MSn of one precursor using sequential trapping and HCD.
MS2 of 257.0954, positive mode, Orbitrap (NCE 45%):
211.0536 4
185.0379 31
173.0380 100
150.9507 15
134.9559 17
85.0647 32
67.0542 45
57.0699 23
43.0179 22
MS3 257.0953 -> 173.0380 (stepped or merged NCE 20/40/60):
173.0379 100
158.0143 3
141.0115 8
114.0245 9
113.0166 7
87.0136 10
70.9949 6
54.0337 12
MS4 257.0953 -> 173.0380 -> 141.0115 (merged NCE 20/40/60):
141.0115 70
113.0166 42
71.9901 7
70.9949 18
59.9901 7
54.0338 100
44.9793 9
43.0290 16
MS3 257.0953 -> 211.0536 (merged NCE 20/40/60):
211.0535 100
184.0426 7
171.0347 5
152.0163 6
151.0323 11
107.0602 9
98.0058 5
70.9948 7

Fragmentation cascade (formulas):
C11H17N2O3S+ -(C5H8O)-> C6H9N2O2S+ -(CH4O)-> C5H5N2OS+
C11H17N2O3S+ -(C2H6O)-> C9H11N2O2S+
Name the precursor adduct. [M+H]+. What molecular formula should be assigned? C11H16N2O3S. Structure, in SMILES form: COC(=O)c1sc(NCC2CCCO2)nc1C.
